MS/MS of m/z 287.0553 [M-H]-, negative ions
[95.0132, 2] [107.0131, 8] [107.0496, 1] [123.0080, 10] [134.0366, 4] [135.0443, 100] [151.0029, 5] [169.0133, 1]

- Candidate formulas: C10H13ClN4O4 (+0.2 ppm), C13H14F2O3S (-2.1 ppm), C15H12O6 (-2.8 ppm); 25 CHNOPSFCl formulas within 5 ppm
- Predicted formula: C15H12O6
- Assigned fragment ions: 151.0029 C7H3O4-, 135.0443 C8H7O2-, 134.0366 C8H6O2-, 123.0080 C6H3O3-, 107.0131 C6H3O2-
- SMILES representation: c1(O)ccc2c(c1O)OC(c1ccc(O)c(O)c1)CC2=O
- Putative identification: Isookanin
- MS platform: Orbitrap ID-X
- CE: 60% (normalized)
